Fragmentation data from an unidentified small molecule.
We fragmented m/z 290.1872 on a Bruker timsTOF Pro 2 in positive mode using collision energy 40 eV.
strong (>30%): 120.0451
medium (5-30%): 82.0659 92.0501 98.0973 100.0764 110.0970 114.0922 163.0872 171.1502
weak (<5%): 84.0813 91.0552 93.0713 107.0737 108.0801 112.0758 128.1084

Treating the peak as [M+H]+ leaves a neutral of 290.1872 - 1.0073 = 289.1799 Da.
Only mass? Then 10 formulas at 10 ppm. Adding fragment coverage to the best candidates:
C13H24FN3O3 -0.9 ppm, 39%
C16H23N3O2 +3.1 ppm, 98%
C11H24ClN7 +6.1 ppm, 69%
C9H20FN9O +8.4 ppm, 51%
C13H27N3O2S -8.6 ppm, 38%
Annotation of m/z 171.1502 as C9H19N2O+ requires C16H23N3O2; C11H24ClN7 cannot supply it.
C16H23N3O2 is favoured by the fragmentation data (+3.1 ppm; RDBE 7).
Reading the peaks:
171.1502 C9H19N2O+, loss of C7H5NO
163.0872 C9H11N2O+, loss of C7H13NO
120.0451 C7H6NO+, loss of C9H18N2O
110.0970 C7H12N+, loss of C9H12N2O2
92.0501 C6H6N+, loss of C10H18N2O2
Conclusion: 1-{6-ethyl-octahydro-1H-pyrido[3,4-b][1,4]oxazin-1-yl}-2-(pyridin-3-yl)ethan-1-one, C16H23N3O2, CCN1CCC2C(C1)OCCN2C(=O)Cc1cccnc1.
